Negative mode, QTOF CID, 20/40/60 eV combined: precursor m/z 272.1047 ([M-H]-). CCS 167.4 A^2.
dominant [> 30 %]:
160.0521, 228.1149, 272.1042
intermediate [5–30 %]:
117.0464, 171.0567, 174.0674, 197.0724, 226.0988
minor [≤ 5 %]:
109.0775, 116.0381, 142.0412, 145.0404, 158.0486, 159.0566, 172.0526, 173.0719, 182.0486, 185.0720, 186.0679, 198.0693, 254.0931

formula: C14H15N3O3
fragments: 228.1149 C13H14N3O-, 226.0988 C13H12N3O-, 174.0674 C9H8N3O-, 160.0521 C8H6N3O-, 117.0464 C7H5N2-
groups: carboxylic acid, benzene ring, piperidine, pyrimidine
smiles: N1(c2nc3ccccc3c(=O)[nH]2)CCC(C(=O)O)CC1
